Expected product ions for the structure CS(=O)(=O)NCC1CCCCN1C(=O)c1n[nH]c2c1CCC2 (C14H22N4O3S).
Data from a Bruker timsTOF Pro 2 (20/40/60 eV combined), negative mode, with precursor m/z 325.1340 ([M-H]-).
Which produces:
Mz 63.9632 Int 2 = O2S-
Mz 78.9738 Int 29 = HNO2S-
Mz 93.9973 Int 100 = CH4NO2S-
Mz 107.0622 Int 4 = C6H7N2-
Mz 230.1299 Int 12 = C13H16N3O-
Mz 247.1571 Int 28 = C13H19N4O-
Mz 325.1339 Int 75 = C14H21N4O3S-
Collision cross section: 179.7
